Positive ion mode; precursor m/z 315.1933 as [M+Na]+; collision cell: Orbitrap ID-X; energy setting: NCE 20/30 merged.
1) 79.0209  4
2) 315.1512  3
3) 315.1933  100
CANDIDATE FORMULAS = C18H28O3 (+0.8 ppm), C16H30F2S (+1.5 ppm), C15H29FO4 (-3.1 ppm), C13H29ClN4O (+3.7 ppm), C12H29N4O2P (+4.3 ppm); 6 CHNOPSFCl formulas within 5 ppm
FORMULA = C18H28O3
